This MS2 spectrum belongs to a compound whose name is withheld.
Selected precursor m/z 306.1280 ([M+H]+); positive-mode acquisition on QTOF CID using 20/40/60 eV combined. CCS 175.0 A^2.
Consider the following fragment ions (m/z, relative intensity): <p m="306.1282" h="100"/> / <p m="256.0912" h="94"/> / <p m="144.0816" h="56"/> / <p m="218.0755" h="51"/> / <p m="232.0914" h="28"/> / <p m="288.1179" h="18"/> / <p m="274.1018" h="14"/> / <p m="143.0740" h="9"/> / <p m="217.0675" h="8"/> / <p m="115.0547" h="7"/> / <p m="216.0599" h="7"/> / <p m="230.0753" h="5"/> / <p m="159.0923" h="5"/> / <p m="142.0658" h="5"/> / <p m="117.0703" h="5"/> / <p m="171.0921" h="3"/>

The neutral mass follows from [M+H]+ as 306.1280 - 1.0073 = 305.1207 Da.
Candidates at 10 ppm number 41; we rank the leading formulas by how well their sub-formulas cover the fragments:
C15H19N3O2S +3.0 ppm, 97%
C10H17F2N7S -8.8 ppm, 85%
C10H22F2NO5P +1.2 ppm, 67%
m/z 288.1179 unexplained by C10H17F2N7S; explained by C15H19N3O2S as C15H18N3OS+.
In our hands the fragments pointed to C15H19N3O2S: +3.0 ppm, RDBE 8.
Top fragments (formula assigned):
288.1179 C15H18N3OS+, loss of water (H2O)
274.1018 C14H16N3OS+, loss of methanol (CH4O)
256.0912 C14H14N3S+, loss of CH6O2
232.0914 C12H14N3S+, loss of C3H6O2 (methyl acetate or propionic acid)
218.0755 C11H12N3S+, loss of C4H8O2
Structural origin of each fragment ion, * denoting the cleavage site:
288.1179 *C(COC)CSc1n[nH]c(-c2ccc3c(c2)CCC3)n1
274.1018 *CC(O)CSc1n[nH]c(-c2ccc3c(c2)CCC3)n1
256.0912 *CC(*)CSc1n[nH]c(-c2ccc3c(c2)CCC3)n1
232.0914 *CSc1n[nH]c(-c2ccc3c(c2)CCC3)n1
The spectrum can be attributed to (2R)-1-{[5-(2,3-dihydro-1H-inden-5-yl)-1H-1,2,4-triazol-3-yl]sulfanyl}-3-methoxypropan-2-ol, C15H19N3O2S, c1cc(-c2nc(SCC(O)COC)n[nH]2)cc2c1CCC2.
